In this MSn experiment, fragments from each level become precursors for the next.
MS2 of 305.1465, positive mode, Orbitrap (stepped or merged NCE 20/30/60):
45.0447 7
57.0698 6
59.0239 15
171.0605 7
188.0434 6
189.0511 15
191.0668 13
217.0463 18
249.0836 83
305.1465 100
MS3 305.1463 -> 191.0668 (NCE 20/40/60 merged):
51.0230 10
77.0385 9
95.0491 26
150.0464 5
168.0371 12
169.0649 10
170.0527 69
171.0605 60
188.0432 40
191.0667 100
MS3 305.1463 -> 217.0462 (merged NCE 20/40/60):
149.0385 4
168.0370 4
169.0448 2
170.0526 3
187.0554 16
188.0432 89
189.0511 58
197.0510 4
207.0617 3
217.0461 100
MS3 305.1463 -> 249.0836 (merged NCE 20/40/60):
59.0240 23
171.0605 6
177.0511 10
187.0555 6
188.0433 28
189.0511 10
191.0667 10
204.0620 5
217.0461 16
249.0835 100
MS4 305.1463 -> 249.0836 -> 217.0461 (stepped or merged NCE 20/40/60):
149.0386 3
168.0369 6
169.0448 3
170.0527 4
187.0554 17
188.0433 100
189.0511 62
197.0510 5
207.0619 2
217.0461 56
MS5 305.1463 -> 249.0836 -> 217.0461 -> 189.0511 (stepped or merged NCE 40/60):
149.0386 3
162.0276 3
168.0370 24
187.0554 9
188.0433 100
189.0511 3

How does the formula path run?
C17H19F2N2O+ -(C5H10N2O)-> C12H9F2+
C17H19F2N2O+ -(C4H12N2)-> C13H7F2O+
C17H19F2N2O+ -(C4H8)-> C13H11F2N2O+ -(H4N2)-> C13H7F2O+ -(CO)-> C12H7F2+
- Ion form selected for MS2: [M+H]+
- Which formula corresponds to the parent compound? C17H18F2N2O
- Give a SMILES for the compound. CCCCNNC(=O)c1ccc(-c2cccc(F)c2F)cc1
